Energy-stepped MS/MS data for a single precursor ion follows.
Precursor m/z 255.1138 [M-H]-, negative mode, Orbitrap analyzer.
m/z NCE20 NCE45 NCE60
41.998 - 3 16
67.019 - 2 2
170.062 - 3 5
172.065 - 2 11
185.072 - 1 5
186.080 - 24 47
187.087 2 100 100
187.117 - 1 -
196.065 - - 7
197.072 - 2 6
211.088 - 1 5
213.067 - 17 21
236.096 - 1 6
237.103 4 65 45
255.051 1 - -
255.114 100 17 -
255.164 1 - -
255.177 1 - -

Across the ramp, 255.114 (C15H15N2O2-) is the base peak at the low end and 187.087 (C11H11N2O-) at the high end.
- So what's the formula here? C15H16N2O2
- Structure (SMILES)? Cc1cc2[nH]c(=O)cc(C)c2cc1NC(=O)C1CC1
